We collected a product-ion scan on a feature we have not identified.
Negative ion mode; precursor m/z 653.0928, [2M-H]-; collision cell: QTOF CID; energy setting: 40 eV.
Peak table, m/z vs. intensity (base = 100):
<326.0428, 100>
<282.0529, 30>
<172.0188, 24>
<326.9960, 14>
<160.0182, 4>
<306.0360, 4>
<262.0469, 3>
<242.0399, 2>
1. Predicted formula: C10H12F3N3O4S
2. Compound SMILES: Cc1[nH]ncc1S(=O)(=O)N1CC(C(=O)O)C(C(F)(F)F)C1
